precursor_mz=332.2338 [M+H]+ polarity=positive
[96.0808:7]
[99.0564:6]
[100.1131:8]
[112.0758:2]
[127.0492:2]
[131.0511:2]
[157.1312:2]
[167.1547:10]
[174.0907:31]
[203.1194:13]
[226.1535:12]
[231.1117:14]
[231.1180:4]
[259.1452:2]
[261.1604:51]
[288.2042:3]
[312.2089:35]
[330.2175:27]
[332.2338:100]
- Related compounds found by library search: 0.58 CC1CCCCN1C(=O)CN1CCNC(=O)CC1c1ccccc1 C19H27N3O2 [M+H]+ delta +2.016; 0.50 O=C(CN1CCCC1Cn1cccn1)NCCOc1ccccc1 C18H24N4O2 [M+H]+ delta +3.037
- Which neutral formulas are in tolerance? C19H29N3O2 (+1.6 ppm), C16H30FN3O3 (-1.8 ppm), C9H27F2N9O2 (+2.9 ppm), C18H34ClNO2 (-3.9 ppm), C14H29F4N3O (+5.6 ppm); 13 CHNOPSFCl formulas within 10 ppm
- Formula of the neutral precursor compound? C19H29N3O2
- Top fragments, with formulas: 261.1604 C15H21N2O2+, 231.1117 C13H15N2O2+, 203.1194 C12H15N2O+, 174.0907 C11H12NO+, 167.1547 C10H19N2+, 100.1131 C6H14N+, 99.0564 C4H7N2O+, 96.0808 C6H10N+
- What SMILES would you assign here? COc1ccc(C)cc1NC(=O)CN1CCCC1CN1CCCC1
- Identify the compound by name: N-(2-methoxy-5-methylphenyl)-2-{2-[(pyrrolidin-1-yl)methyl]pyrrolidin-1-yl}acetamide
- Instrument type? Bruker timsTOF Pro 2
- Which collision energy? 20 eV
- CCS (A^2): 184.3
